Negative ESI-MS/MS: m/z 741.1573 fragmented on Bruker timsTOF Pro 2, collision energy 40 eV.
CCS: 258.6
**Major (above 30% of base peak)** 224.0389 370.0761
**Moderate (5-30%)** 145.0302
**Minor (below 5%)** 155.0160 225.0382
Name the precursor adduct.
[2M-H]-
Theoretical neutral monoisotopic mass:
371.0827
Suggest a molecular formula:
C19H17NO5S
Structure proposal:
CC(NC(=O)c1cc(=O)c2ccccc2o1)c1ccc(S(C)(=O)=O)cc1
